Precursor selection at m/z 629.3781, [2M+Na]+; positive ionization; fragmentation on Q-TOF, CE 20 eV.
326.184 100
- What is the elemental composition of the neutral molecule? C17H25N3O2
